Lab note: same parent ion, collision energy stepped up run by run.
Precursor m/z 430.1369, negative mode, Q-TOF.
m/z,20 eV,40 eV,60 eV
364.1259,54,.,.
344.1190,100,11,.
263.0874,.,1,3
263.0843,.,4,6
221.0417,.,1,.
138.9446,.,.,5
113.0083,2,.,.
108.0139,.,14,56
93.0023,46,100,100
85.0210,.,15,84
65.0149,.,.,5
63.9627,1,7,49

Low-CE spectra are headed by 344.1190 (C16H18N5O2S-); high-CE spectra are headed by 93.0023 (C2H5O2S-).
ADDUCT: [M+HCOO]-
FORMULA: C16H21F2N5O2S
SMILES: CCS(=O)(=O)N1CCc2c(cccc2NCc2ncnn2CC(F)F)C1
